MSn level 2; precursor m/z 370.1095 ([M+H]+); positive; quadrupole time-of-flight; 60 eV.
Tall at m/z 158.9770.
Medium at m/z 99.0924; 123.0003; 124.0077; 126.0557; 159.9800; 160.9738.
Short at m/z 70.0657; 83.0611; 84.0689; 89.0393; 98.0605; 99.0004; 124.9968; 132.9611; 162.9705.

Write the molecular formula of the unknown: C17H21Cl2N3O2. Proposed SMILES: O=C1CCC(=O)N1CCN1CCN(Cc2ccc(Cl)cc2Cl)CC1.
